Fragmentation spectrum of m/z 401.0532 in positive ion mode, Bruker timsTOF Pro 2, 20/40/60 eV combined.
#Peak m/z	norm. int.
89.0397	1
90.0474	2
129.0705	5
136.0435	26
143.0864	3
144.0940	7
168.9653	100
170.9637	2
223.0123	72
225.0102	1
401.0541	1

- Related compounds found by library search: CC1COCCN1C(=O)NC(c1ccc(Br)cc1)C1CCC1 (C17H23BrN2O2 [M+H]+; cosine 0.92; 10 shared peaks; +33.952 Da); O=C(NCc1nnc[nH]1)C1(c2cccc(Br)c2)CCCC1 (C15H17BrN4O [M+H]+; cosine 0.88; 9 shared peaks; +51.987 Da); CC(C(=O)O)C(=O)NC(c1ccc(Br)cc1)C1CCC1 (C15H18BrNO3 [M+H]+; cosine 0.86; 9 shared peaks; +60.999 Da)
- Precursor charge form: [M+H]+
- Exact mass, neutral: 400.0456
- Anyone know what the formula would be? C16H21BrN2O3S
- Identify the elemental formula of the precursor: C16H22BrN2O3S+
- Identify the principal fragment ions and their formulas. 223.0123 C11H12Br+; 168.9653 C7H6Br+; 144.0940 C11H12+; 143.0864 C11H11+; 136.0435 C4H10NO2S+
- Calculate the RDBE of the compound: 7
- Groups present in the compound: sulfone, urea, benzene ring, aryl bromide
- Translate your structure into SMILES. C1CS(=O)(=O)CC1NC(=O)NC(c1ccc(Br)cc1)C1CCC1
- Compound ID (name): 1-[(4-bromophenyl)(cyclobutyl)methyl]-3-(1,1-dioxo-1lambda6-thiolan-3-yl)urea
